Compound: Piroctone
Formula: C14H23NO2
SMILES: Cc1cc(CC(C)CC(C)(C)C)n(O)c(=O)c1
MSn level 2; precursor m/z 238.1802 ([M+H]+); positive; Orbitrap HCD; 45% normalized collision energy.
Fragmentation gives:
Peak m/z = 53.038 57.070 94.065 123.067 139.062 140.070 164.107 238.180
Rel. Int. = 57 77 53 100 40 65 18 56
ann = [C4H5+] [C4H9+] [C6H8N+] [C7H9NO+] [C7H9NO2+] [C7H10NO2+] [C10H14NO+] [C14H24NO2+]
